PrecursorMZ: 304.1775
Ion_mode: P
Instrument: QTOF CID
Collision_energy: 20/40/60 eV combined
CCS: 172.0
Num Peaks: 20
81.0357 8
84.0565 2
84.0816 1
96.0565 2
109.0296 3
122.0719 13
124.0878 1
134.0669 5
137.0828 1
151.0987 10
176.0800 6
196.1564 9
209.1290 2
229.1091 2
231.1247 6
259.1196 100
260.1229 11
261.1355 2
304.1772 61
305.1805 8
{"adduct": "[M+H]+", "fragments": "259.1196 C13H15N4O2+; 231.1247 C12H15N4O+; 196.1564 C9H18N5+; 151.0987 C7H11N4+; 122.0719 C6H8N3+", "neutral_losses": "C2H7N (dimethylamine or ethylamine) to 259.1196", "formula": "C15H21N5O2", "smiles": "Cc1nnc2n1CC(CN(C)C)N(C(=O)Cc1ccoc1)C2"}
